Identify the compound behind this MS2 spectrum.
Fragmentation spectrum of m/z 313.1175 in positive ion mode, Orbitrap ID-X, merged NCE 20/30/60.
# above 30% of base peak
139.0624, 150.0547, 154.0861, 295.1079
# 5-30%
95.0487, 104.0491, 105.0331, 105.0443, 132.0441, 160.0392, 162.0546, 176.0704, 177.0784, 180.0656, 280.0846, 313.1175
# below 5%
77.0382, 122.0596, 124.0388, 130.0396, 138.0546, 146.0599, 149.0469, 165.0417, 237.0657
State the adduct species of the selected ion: [M+H]+. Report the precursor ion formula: C17H17N2O4+. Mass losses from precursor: H2O (water) to 295.1079. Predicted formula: C17H16N2O4. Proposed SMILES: COc1ccc(OC)c(NC(=O)Cc2noc3ccccc23)c1.
